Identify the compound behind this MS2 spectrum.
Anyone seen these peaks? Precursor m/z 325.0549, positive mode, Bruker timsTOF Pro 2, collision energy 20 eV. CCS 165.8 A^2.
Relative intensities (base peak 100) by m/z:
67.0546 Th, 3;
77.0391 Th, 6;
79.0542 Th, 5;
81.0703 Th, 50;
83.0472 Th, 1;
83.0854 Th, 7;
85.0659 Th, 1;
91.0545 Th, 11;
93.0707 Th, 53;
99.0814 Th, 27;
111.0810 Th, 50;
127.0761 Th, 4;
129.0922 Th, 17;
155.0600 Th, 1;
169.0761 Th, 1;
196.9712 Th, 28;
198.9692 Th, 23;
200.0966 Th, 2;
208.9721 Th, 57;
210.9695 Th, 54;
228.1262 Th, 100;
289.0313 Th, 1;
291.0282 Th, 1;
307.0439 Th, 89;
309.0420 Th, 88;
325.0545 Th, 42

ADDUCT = [M+H]+
FORMULA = C14H17BrN2O2
SMILES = N#Cc1cc(Br)ccc1NCC1(CCO)CCOC1
